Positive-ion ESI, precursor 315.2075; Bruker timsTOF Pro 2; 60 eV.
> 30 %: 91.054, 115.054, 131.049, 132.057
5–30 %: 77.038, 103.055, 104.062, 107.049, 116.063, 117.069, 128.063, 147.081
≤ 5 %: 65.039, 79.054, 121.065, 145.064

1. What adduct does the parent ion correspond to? [M+H]+
2. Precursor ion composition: C19H27N2O2+
3. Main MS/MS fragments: 147.081 C10H11O+, 132.057 C9H8O+, 131.049 C9H7O+, 117.069 C9H9+, 115.054 C9H7+, 107.049 C7H7O+, 104.062 C8H8+, 91.054 C7H7+
4. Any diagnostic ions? 91.054 = benzyl/tropylium, 77.038 = phenyl
5. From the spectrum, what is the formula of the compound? C19H26N2O2
6. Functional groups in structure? amide, methoxy, tertiary amine, benzene ring
7. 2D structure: COc1ccccc1C=CCN1CCCN(C(=O)C2CC2)CC1
